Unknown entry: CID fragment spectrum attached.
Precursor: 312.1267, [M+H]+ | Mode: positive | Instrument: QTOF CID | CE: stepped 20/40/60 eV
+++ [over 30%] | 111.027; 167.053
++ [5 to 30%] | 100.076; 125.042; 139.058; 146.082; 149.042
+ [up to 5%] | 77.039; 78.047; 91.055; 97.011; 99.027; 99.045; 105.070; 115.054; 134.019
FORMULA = C15H21NO4S
SMILES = C1COCCC1(NC(=O)CCCc1ccc(C)s1)C(=O)O
NAME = 4-[4-(5-methylthiophen-2-yl)butanamido]oxane-4-carboxylic acid
